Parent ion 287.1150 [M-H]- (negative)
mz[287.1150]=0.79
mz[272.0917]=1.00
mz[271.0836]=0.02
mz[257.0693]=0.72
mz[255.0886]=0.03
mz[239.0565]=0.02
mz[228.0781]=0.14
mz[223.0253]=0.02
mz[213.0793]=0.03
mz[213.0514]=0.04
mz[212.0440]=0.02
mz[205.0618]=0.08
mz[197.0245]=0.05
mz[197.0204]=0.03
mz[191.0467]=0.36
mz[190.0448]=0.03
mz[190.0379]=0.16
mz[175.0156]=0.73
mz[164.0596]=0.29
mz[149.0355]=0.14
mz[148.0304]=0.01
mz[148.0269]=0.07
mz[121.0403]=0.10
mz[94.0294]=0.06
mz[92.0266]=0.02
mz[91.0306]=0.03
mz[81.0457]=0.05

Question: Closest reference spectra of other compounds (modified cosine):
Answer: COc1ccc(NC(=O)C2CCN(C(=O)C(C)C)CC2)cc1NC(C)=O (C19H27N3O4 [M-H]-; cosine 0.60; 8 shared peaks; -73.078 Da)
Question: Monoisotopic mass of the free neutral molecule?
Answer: 288.1222
Question: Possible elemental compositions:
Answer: C14H16N4O3 (+0.1 ppm), C12H18F2N4S (+0.9 ppm), C14H19ClF2N2 (+6.2 ppm), C8H18F2N4O5 (-7.8 ppm), C14H21FO3S (+9.5 ppm); 29 CHNOPSFCl formulas within 10 ppm
Question: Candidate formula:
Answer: C14H16N4O3
Question: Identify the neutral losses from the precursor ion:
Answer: CH3 (a methyl radical) to 272.0917
Question: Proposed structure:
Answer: c1cc(NC(C)=O)cc(NC(=O)c2cnn(C)c2)c1OC
Question: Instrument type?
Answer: Bruker timsTOF Pro 2
Question: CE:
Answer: 20/40/60 eV combined
Question: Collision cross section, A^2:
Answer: 172.3
